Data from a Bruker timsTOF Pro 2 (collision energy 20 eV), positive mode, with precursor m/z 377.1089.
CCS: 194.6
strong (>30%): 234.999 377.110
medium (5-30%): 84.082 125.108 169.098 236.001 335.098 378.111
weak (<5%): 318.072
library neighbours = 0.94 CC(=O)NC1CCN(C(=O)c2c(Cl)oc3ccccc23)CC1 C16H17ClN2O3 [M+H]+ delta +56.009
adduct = [M+H]+
neutral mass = 376.1012
formula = C19H21ClN2O2S
precursor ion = C19H22ClN2O2S+
groups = amide, benzene ring, piperidine, thiophene, aryl chloride
smiles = c1(Cl)cccc(-c2sc(C(=O)N3CCCC(NC(C)=O)C3)cc2C)c1
